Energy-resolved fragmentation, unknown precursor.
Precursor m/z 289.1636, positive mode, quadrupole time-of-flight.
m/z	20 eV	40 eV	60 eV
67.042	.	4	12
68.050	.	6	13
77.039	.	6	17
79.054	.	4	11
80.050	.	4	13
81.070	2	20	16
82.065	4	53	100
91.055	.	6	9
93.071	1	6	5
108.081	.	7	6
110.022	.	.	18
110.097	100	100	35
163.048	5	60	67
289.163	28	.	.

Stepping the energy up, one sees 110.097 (C7H12N+) lose its lead to 82.065 (C5H8N+).
1. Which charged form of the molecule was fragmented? [M+H]+
2. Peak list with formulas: 163.048 C6H6F3N2+; 110.097 C7H12N+; 82.065 C5H8N+; 81.070 C6H9+; 80.050 C5H6N+; 79.054 C6H7+; 77.039 C6H5+; 68.050 C4H6N+
3. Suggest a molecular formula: C13H19F3N4
4. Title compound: N-{[1-methyl-3-(trifluoromethyl)-1H-pyrazol-5-yl]methyl}-5-azaspiro[3.4]octan-8-amine
5. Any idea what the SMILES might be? Cn1nc(C(F)(F)F)cc1CNC1CCNC12CCC2
